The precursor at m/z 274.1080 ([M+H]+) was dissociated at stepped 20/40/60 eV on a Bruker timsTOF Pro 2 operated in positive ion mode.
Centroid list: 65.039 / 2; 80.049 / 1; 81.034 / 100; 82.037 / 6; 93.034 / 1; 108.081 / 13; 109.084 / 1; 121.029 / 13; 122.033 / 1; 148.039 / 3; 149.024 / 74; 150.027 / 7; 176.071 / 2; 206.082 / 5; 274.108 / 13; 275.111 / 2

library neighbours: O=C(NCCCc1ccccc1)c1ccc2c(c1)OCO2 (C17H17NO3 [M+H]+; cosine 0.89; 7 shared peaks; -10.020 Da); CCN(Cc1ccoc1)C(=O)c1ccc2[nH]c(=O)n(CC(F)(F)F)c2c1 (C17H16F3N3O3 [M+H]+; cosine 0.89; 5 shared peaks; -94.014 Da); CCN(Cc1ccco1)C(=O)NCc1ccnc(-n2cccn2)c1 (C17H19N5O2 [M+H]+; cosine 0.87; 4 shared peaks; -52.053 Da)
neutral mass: 273.1001
formula: C15H15NO4
smiles: CCN(Cc1ccoc1)C(=O)c1cccc(C(=O)O)c1
